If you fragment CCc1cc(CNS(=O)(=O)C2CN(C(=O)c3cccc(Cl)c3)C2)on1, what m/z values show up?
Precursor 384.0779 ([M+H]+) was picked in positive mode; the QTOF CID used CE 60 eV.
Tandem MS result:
#m/z	intensity [%]	Ion
74.016	3	C6H2+
75.023	6	C6H3+
111.000	100	C6H4Cl+
129.011	2
138.995	54	C7H4ClO+
